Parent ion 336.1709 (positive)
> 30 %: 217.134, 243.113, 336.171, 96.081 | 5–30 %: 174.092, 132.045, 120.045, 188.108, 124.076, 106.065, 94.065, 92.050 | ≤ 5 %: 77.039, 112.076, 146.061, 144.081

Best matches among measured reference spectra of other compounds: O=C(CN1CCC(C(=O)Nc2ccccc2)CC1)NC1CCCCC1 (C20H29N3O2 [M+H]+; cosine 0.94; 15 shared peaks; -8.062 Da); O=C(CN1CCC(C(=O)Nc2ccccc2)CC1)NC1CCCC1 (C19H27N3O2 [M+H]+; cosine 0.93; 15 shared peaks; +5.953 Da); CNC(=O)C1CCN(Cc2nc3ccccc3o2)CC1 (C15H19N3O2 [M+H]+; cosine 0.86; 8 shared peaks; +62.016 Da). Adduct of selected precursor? [M+H]+. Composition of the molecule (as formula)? C20H21N3O2. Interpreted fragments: 243.113 C14H15N2O2+, 217.134 C13H17N2O+, 188.108 C12H14NO+, 174.092 C11H12NO+, 132.045 C8H6NO+, 124.076 C7H10NO+, 120.045 C7H6NO+, 96.081 C6H10N+. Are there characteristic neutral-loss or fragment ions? 77.039 = phenyl. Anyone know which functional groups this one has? amide, tertiary amine, benzene ring, piperidine. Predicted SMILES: c1(NC(=O)C2CCN(Cc3nc4ccccc4o3)CC2)ccccc1. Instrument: Bruker timsTOF Pro 2. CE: stepped 20/40/60 eV. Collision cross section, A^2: 186.4.
